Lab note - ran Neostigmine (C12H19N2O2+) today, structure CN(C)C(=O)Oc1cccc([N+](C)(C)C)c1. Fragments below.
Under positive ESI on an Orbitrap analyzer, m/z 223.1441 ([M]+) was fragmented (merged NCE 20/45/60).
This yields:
72.0440:97[C3H6NO+] 150.0913:3[C9H12NO+] 151.0992:5[C9H13NO+] 208.1209:9[C11H16N2O2+] 223.1441:100[C12H19N2O2+]
